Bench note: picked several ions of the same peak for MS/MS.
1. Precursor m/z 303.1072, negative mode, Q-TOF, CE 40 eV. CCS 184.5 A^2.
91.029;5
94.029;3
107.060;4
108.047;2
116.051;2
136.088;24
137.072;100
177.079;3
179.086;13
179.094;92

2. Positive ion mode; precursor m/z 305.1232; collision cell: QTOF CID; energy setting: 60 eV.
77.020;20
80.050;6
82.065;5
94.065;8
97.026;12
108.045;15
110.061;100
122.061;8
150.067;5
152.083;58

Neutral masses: 304.1145 from 303.1072 as [M-H]-, 304.1159 from 305.1232 as [M+H]+.
- Give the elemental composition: C12H15F3N4O2
- Annotate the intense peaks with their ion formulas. from the [M-H]- precursor, 179.094 C8H11N4O-; 137.072 C7H9N2O-; 136.088 C7H10N3-; 107.060 C6H7N2-; 91.029 C5H3N2-
- Tentative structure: Nc1nc(O)cc(C2CCN(C(=O)CCC(F)(F)F)C2)n1
